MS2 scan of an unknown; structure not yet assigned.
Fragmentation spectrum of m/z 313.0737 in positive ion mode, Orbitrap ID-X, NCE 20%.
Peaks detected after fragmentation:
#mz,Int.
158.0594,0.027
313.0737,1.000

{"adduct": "[M+H]+", "formula": "C17H13ClN2O2", "smiles": "O=C(NCc1ccc(-c2ccco2)nc1)c1ccccc1Cl"}
